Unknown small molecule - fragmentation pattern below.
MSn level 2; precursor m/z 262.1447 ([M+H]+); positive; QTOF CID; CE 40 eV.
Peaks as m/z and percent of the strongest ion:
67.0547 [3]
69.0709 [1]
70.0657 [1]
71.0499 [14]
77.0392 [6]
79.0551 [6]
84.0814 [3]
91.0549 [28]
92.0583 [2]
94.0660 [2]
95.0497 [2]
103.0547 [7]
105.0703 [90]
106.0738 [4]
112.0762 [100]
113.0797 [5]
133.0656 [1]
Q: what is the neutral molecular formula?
C15H19NO3
Contained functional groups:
carboxylic acid; amide; benzene ring
Deduced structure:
N(C(=O)CCc1ccccc1)C1CC(CC(=O)O)C1
